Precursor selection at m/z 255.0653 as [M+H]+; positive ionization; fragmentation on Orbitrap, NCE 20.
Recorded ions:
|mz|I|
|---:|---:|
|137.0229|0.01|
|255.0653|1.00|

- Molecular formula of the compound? C15H10O4
- What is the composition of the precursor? C15H11O4+
- RDB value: 11
- Candidate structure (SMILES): O=c1cc(-c2ccccc2O)oc2ccc(O)cc12
- Name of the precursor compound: 6,2'-Dihydroxyflavone
